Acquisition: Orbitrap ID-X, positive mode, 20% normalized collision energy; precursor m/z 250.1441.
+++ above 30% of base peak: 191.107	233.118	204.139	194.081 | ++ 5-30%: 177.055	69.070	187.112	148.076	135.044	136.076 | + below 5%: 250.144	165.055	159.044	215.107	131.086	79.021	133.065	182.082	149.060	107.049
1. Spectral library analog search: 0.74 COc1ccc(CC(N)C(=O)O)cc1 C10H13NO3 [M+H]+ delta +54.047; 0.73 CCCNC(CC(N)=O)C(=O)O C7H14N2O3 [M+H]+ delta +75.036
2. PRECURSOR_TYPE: [M+H]+
3. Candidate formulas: C14H19NO3 (+1.3 ppm), C11H20FNO4 (-3.3 ppm), C9H20ClN5O (+4.8 ppm); 5 CHNOPSFCl formulas within 5 ppm
4. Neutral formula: C14H19NO3
5. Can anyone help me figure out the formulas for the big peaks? 233.118 C14H17O3+, 204.139 C13H18NO+, 194.081 C10H12NO3+, 191.107 C12H15O2+, 187.112 C13H15O+, 177.055 C10H9O3+, 148.076 C9H10NO+, 69.070 C5H9+
6. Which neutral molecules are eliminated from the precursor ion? H3N (ammonia) to 233.118; CH2O2 (formic acid (or H2O + CO)) to 204.139; C4H8 (butene) to 194.081
7. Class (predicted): Organic acids and derivatives > Carboxylic acids and derivatives > Amino acids, peptides, and analogues
8. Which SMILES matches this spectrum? Oc1ccc(CC(N)C(=O)O)cc1CC=C(C)C
9. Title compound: 3-dimethylallyl-l-tyrosine
